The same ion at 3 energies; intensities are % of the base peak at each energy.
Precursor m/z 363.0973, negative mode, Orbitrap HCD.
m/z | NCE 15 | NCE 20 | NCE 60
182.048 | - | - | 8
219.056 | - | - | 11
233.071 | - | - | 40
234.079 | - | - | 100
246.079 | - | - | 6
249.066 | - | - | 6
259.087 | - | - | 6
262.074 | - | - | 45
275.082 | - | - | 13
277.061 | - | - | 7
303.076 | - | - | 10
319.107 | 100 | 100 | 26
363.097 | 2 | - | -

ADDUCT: [M-H]-
FRAGMENTS: 319.107 C19H15N2O3-, 275.082 C17H11N2O2-, 233.071 C15H9N2O-, 219.056 C14H7N2O-
FORMULA: C20H16N2O5
SMILES: c12cc(O)ccc1nc1c(c2)Cn2c-1cc1c(c2=O)COC(=O)C1(O)CC
NAME: 10-Hydroxycamptothecin
MAIN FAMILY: Nyssaceae
